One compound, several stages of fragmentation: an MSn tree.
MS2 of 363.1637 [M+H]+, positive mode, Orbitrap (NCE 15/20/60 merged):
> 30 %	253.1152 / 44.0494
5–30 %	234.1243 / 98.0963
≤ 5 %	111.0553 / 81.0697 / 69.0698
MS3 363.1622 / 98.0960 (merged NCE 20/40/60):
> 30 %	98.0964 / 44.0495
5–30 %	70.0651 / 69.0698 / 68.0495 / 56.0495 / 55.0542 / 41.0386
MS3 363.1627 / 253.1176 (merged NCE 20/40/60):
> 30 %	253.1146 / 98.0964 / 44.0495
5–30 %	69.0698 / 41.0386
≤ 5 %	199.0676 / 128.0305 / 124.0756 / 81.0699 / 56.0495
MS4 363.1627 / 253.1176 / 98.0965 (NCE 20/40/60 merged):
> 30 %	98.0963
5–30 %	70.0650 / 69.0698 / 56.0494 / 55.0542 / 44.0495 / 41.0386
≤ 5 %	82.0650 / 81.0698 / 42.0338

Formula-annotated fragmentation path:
C18H21F2N4O2+, minus C12H9F2N3O2 gives C6H12N+
1. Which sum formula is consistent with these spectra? C18H20F2N4O2
2. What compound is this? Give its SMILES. Cc1cnc(OCC2CCCN(C(=O)Nc3c(F)cccc3F)C2)nc1
